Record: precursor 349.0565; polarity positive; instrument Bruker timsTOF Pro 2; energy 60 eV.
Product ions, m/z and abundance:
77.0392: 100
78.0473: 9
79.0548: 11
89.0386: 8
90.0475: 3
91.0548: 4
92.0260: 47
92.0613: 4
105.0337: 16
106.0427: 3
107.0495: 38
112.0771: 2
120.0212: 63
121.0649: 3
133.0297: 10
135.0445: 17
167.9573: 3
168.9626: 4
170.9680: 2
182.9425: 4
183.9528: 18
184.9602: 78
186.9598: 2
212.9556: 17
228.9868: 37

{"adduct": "[M+H]+", "formula": "C13H18BrFN2O3", "name": "1-[(3-bromo-4,5-dimethoxyphenyl)methyl]-3-(3-fluoropropyl)urea", "smiles": "COc1cc(CNC(=O)NCCCF)cc(Br)c1OC"}
